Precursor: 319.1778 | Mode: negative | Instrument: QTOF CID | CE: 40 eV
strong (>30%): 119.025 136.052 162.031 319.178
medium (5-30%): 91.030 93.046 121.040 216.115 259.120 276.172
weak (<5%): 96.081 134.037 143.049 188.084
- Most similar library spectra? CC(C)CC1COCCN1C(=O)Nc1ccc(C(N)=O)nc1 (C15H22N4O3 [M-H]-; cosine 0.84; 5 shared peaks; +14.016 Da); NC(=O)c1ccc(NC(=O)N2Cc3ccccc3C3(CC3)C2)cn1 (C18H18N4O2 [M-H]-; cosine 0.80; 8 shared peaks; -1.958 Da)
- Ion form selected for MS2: [M-H]-
- What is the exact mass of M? 320.1848
- Formula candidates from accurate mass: C16H24N4O3 (+0.7 ppm), C11H24F4N4O2 (+4.8 ppm), C13H28N4O3S (-9.8 ppm); 19 CHNOPSFCl formulas within 10 ppm
- Which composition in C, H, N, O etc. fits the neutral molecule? C16H24N4O3
- Assign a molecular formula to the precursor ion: C16H23N4O3-
- Assign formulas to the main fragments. 276.172 C15H22N3O2-, 259.120 C13H15N4O2-, 216.115 C12H14N3O-, 162.031 C7H4N3O2-, 136.052 C6H6N3O-, 121.040 C6H5N2O-, 119.025 C6H3N2O-, 93.046 C5H5N2-
- Annotated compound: N-(6-carbamoylpyridin-3-yl)-4-propoxyazepane-1-carboxamide
- Predicted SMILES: CCCOC1CCCN(C(=O)Nc2ccc(C(N)=O)nc2)CC1
